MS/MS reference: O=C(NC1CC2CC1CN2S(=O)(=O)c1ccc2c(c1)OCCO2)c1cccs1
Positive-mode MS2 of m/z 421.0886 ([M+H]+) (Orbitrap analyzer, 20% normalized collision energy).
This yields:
- S [over 30%]: 421.0883 [C19H21N2O5S2+]
- M [5 to 30%]: 110.9899 [C5H3OS+]; 138.0372 [C7H8NS+]; 199.0059 [C8H7O4S+]; 228.0326 [C9H10NO4S+]
- W [up to 5%]: 128.0164 [C5H6NOS+]; 266.0482 [C12H12NO4S+]; 268.0640 [C12H14NO4S+]; 294.0797 [C14H16NO4S+]
